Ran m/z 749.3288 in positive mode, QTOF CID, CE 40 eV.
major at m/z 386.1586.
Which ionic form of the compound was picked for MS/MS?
[2M+Na]+
Best-fit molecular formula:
C20H21N5O2
Number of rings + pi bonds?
13
